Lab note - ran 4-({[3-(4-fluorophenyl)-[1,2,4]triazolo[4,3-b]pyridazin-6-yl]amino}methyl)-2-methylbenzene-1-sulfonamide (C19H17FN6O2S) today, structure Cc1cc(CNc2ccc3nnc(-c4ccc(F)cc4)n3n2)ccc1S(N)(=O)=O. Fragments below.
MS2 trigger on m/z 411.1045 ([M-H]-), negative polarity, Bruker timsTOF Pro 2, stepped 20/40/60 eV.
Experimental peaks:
30-100%: [213.058 [C11H6FN4-],411.105 [C19H16FN6O2S-]]
5-30%: [133.078,134.042,185.052,186.049,197.039 [C8H9N2O2S-]]
0-5%: [79.981 [H2NO2S-],158.042,170.028 [C7H8NO2S-],330.116 [C19H13FN5-],384.094 [C18H15FN5O2S-]]
